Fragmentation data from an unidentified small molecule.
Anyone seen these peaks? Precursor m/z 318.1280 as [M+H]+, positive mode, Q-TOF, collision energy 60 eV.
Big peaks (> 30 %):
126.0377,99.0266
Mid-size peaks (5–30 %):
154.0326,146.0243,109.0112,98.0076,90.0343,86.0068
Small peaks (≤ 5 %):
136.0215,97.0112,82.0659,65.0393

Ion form [M+H]+; neutral M computed as 318.1280 - 1.0073 = 317.1207.
Against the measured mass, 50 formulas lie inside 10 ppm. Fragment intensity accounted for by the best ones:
C13H20FN3O3S -0.7 ppm, 84%
C14H24NO3PS -2.3 ppm, 83%
C16H19N3O2S +2.9 ppm, 87%
C9H16FN9OS +7.8 ppm, 86%
Best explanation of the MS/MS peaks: C16H19N3O2S (+2.9 ppm, RDBE 9).
Observed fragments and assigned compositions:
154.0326 C7H8NOS+, loss of C9H12N2O
146.0243 C8H4NO2+, loss of C8H16N2S
126.0377 C6H8NS+, loss of C10H12N2O2
109.0112 C6H5S+, loss of C10H15N3O2
86.0068 C3H4NS+, loss of C13H16N2O2
Substructure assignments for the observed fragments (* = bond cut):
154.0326 *C(=O)c1ncsc1C(C)C
146.0243 *C(=O)Nc1ccc(C(*)=O)cc1
126.0377 *c1ncsc1C(C)C
86.0068 *c1ncsc1*
Correct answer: CCNC(=O)c1ccc(NC(=O)c2ncsc2C(C)C)cc1 with formula C16H19N3O2S
